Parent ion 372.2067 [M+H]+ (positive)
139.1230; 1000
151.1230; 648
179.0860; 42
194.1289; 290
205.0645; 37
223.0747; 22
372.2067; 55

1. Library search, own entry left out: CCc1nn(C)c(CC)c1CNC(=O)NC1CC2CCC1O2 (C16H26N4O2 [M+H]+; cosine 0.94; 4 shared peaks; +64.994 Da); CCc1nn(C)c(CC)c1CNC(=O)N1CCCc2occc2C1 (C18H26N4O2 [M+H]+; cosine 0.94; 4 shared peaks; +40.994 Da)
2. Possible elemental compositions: C16H29N5O3S (+0.8 ppm), C17H22FN9 (+3.2 ppm), C15H33NO7S (+4.4 ppm); 26 CHNOPSFCl formulas within 5 ppm
3. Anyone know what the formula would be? C16H29N5O3S
4. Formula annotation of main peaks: 194.1289 C10H16N3O+; 151.1230 C9H15N2+; 139.1230 C8H15N2+
5. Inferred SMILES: CCc1nn(C)c(CC)c1CNC(=O)N1CCC(CS(N)(=O)=O)CC1
6. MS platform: Orbitrap ID-X
7. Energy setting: 30% (normalized)
